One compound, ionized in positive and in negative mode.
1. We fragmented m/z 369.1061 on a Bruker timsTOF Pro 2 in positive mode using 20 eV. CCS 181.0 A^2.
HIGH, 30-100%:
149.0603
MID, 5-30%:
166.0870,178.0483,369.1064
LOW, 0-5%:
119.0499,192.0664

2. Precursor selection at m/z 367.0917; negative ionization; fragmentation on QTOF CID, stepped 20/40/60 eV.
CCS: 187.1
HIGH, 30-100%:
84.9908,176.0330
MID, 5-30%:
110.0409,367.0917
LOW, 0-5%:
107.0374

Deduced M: 368.0988 from 369.1061 as [M+H]+, 368.0990 from 367.0917 as [M-H]-.
FORMULA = C17H15F3N2O4
FRAGMENTS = from the [M-H]- precursor, 176.0330 C7H5F3NO-, 107.0374 C6H5NO-, 84.9908 CF3O-
SMILES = O=C(NCCc1ccc2c(c1)OCO2)Nc1ccc(OC(F)(F)F)cc1
